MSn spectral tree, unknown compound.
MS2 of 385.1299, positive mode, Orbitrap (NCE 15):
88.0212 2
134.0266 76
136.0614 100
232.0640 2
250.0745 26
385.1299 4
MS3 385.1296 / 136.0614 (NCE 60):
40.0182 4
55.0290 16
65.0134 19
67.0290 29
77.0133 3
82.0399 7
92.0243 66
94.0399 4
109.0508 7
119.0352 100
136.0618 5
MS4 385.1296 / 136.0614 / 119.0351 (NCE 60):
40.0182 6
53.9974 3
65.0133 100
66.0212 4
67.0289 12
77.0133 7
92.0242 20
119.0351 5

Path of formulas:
C14H21N6O5S+, minus C9H15NO5S gives C5H6N5+, minus H3N gives C5H3N4+
Question: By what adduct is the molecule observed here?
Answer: [M+H]+
Question: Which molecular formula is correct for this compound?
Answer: C14H20N6O5S
Question: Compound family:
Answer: 5-deoxy-5-thionucleosides
Question: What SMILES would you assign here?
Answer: Nc1ncnc2c1ncn2C1OC(CSCCC(N)C(=O)O)C(O)C1O
Question: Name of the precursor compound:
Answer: S-adenosylhomocysteine
